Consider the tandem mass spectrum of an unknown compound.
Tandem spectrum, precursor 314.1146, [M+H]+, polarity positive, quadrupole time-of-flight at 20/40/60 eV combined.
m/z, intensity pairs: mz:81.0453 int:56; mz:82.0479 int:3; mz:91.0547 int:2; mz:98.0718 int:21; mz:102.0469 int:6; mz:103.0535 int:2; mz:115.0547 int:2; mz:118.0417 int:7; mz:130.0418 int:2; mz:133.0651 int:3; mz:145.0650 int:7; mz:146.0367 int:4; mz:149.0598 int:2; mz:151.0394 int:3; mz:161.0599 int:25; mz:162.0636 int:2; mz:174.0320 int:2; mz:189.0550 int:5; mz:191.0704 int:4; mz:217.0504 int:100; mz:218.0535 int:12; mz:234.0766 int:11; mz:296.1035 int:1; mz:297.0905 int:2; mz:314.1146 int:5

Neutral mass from [M+H]+: 314.1146 - 1.0073 = 313.1073 Da.
46 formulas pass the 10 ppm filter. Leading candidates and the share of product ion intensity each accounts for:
C13H16FN3O5 -0.2 ppm, 95%
C9H15N9O2S +1.2 ppm, 95%
C16H15N3O4 +3.4 ppm, 98%
C11H16ClN7O2 +6.1 ppm, 98%
C10H16N7O3P +6.7 ppm, 98%
Tied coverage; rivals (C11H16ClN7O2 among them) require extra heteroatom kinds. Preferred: C16H15N3O4, +3.4 ppm, RDBE 11.
Assign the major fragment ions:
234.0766 C12H12NO4+, loss of C4H4N2
217.0504 C12H9O4+, loss of C4H7N3
161.0599 C10H9O2+, loss of C6H7N3O2
98.0718 C4H8N3+, loss of C12H8O4
81.0453 C4H5N2+, loss of C12H11NO4
Fragmentation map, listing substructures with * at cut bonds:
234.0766 *NC(=O)Cc1cc(=O)oc2cc(OC)ccc12
217.0504 *C(=O)Cc1cc(=O)oc2cc(OC)ccc12
161.0599 *Cc1cc(=O)oc2cc(*)ccc12
98.0718 *NCc1cc[nH]n1
It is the C16H15N3O4 compound drawn as n1[nH]ccc1CNC(=O)Cc1cc(=O)oc2cc(OC)ccc12.
